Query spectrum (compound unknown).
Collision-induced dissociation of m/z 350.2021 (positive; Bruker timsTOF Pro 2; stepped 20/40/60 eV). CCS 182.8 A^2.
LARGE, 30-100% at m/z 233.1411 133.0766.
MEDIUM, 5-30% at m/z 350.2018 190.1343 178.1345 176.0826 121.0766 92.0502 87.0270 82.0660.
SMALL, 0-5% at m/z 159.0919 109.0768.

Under [M+H]+, neutral M equals 350.2021 - 1.0073 = 349.1948 Da.
Candidates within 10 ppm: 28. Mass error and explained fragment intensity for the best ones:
C17H27N5OS +3.4 ppm, 100%
C14H23N9O2 -7.6 ppm, 97%
C19H28ClN3O +7.8 ppm, 97%
m/z 87.0270 fits C4H7S+ from C17H27N5OS but has no sub-formula in C14H23N9O2.
Result: C17H27N5OS explains the most MS/MS signal at +3.4 ppm, RDBE 7.
Which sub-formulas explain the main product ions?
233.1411 C12H17N4O+, loss of C5H11NS
190.1343 C11H16N3+, loss of C6H12N2OS
178.1345 C10H16N3+, loss of C7H12N2OS
176.0826 C9H10N3O+, loss of C8H18N2S
133.0766 C8H9N2+, loss of C9H19N3OS
121.0766 C7H9N2+, loss of C10H19N3OS
92.0502 C6H6N+, loss of C11H22N4OS
87.0270 C4H7S+, loss of C13H21N5O
82.0660 C5H8N+, loss of C12H20N4OS
Everything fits CN1CCN(c2ncccc2CNC(=O)N(C)C2CCSC2)CC1, a C17H27N5OS molecule.
